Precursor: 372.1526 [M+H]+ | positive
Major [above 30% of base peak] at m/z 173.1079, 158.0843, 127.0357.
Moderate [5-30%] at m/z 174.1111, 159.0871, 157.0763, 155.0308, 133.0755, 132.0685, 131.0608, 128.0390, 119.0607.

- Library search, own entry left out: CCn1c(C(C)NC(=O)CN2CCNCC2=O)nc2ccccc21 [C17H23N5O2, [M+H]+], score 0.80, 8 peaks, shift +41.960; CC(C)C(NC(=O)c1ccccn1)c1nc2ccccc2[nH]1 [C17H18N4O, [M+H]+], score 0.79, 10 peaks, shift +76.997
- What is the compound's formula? C20H19F2N3O2
- Which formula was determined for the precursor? C20H20F2N3O2+
- How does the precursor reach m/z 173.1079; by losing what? C9H7F2NO2
- SMILES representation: CC(C)(Cc1nc2ccccc2[nH]1)C(=O)NC1COc2cc(F)cc(F)c21
- Instrument: Bruker timsTOF Pro 2
- Collision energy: 60 eV
- CCS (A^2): 188.8
